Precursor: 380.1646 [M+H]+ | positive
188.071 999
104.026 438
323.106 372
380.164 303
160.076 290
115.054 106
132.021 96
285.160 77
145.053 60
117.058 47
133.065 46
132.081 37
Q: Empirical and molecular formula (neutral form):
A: C18H25N3O4S
Q: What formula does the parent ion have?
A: C18H26N3O4S+
Q: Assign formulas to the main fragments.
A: 323.106 C15H19N2O4S+, 285.160 C17H21N2O2+, 188.071 C11H10NO2+, 160.076 C10H10NO+, 145.053 C9H7NO+, 132.081 C9H10N+, 117.058 C8H7N+
Q: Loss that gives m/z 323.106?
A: C3H7N
Q: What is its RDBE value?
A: 8
Q: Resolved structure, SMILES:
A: CS(=O)(=O)NC1CCCCC1NC(=O)c1ccc(C(=O)NC2CC2)cc1
Q: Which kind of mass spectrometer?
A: Bruker timsTOF Pro 2
Q: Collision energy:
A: stepped 20/40/60 eV
Q: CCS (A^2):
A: 198.1
